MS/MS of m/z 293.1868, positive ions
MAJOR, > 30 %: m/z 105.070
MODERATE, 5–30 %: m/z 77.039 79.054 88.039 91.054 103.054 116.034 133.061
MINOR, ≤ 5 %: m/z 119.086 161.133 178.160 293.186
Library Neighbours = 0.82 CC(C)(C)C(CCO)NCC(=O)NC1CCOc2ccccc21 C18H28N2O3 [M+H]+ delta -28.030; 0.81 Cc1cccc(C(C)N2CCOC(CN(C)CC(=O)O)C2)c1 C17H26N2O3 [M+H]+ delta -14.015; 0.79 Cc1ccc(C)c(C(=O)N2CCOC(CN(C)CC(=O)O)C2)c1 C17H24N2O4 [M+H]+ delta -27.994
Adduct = [M+H]+
Formula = C16H24N2O3
Rdbe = 6
Smiles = CCC(NC(=O)CNC(=O)OC)C(C)(C)c1ccccc1
Instrument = Bruker timsTOF Pro 2
Collision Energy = 20/40/60 eV combined
Ccs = 167.9
